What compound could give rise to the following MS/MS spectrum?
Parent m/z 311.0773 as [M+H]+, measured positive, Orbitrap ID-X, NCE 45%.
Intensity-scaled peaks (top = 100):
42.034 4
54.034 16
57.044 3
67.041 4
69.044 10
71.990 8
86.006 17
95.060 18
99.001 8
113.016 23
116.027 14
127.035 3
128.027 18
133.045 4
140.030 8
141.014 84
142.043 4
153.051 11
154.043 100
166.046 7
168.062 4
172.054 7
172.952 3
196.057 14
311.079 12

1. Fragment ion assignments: 154.043 C6H8N3S+; 141.014 C7H3F2O+; 128.027 C4H6N3S+; 113.016 C4H5N2S+; 54.034 C3H4N+
2. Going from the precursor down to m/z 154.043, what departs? C7H5F2NO
3. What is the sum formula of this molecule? C13H12F2N4OS
4. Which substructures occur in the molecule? amide, aniline nitrogen, benzene ring, aryl fluoride
5. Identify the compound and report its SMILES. Cc1nnc(N2CC(NC(=O)c3c(F)cccc3F)C2)s1
